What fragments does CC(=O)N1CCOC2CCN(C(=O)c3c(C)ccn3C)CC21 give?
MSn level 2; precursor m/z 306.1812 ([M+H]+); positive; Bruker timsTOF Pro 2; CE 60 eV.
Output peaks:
(77.040 14) | (78.034 5) | (93.057 16) | (94.066 33) | (112.077 2) | (122.061 100)
